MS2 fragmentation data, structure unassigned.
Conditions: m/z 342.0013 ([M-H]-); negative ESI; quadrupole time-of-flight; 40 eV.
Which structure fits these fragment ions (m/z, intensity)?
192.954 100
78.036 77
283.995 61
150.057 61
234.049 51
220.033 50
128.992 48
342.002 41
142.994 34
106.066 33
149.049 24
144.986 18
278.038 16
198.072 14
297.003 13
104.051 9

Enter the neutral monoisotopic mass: 343.0081. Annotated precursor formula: C14H10ClFNO4S-. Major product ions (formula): 283.995 C12H8ClFNO2S-, 192.954 C6H3ClFO2S-, 150.057 C8H8NO2-, 128.992 C6H3ClF-, 106.066 C7H8N-. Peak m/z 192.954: C6H3ClFO2S-. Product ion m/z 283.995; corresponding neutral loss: C2H2O2. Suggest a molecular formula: C14H11ClFNO4S. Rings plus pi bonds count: 9. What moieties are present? carboxylic acid, aniline nitrogen, sulfonamide, benzene ring, aryl fluoride, aryl chloride. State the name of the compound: 2-[4-(3-chloro-5-fluorobenzenesulfonamido)phenyl]acetic acid. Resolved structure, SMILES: O=C(O)Cc1ccc(NS(=O)(=O)c2cc(F)cc(Cl)c2)cc1.
